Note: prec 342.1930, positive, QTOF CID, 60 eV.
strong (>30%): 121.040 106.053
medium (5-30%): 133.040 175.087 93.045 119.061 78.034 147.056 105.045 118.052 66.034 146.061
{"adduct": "[M+H]+", "formula": "C18H23N5O2", "groups": "amide, methoxy, pyridine, pyrrolidine, imidazole", "name": "N-(cyclopropylmethyl)-5-[(4R)-2-(1H-imidazol-2-yl)-4-methoxypyrrolidine-1-carbonyl]pyridin-2-amine", "smiles": "COC1CC(c2ncc[nH]2)N(C(=O)c2ccc(NCC3CC3)nc2)C1"}
